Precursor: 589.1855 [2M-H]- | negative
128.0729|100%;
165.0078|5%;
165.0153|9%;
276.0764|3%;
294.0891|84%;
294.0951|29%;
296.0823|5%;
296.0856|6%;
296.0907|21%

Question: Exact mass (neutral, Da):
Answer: 295.0975
Question: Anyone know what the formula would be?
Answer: C15H18ClNO3
Question: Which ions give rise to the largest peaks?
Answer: 294.0891 C15H17ClNO3-, 128.0729 C6H10NO2-
Question: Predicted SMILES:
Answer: O=C(O)C1CCCCN1C(=O)CCc1ccc(Cl)cc1
Question: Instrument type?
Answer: Bruker timsTOF Pro 2
Question: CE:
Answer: 40 eV
Question: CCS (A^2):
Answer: 236.8
